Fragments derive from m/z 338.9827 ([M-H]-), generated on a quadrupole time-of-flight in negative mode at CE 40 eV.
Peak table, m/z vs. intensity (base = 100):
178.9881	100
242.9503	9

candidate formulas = C11H8ClF3N2O3S (+1.0 ppm), C9H5ClN8O3S (+1.7 ppm), C8H15Cl2FN2O3S2 (+4.3 ppm), C9H10ClFN4O3S2 (+9.7 ppm); 119 CHNOPSFCl formulas within 10 ppm
formula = C11H8ClF3N2O3S
smiles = Cc1oncc1NS(=O)(=O)c1ccc(Cl)c(C(F)(F)F)c1
